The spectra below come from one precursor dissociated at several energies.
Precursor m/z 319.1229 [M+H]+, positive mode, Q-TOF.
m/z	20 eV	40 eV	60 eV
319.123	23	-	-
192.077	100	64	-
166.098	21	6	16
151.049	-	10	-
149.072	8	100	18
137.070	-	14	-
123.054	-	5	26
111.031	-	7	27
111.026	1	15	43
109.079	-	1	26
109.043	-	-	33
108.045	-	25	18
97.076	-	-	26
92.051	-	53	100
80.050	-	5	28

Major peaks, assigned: 192.077 C9H10N3O2+, 166.098 C8H12N3O+, 149.072 C8H9N2O+, 137.070 C7H9N2O+, 123.054 C6H7N2O+, 111.026 C6H7S+, 108.045 C6H6NO+, 97.076 C5H9N2+
Composition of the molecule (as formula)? C15H18N4O2S
Enter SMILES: Cn1cnc2c(c1=O)CCN(C(=O)NCCc1ccsc1)C2
Give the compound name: 3-methyl-4-oxo-N-[2-(thiophen-3-yl)ethyl]-3H,4H,5H,6H,7H,8H-pyrido[3,4-d]pyrimidine-7-carboxamide
